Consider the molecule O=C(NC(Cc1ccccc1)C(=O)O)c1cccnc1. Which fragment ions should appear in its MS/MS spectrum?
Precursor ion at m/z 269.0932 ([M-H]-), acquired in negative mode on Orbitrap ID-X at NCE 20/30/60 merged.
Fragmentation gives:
41.9979 (30, CNO-), 91.0545 (20, C7H7-), 121.0398 (51, C6H5N2O-), 133.0398 (23, C7H5N2O-), 134.0476 (10, C7H6N2O-), 147.0441 (7, C9H7O2-), 225.1018 (100, C14H13N2O-), 269.0913 (43, C15H13N2O3-)
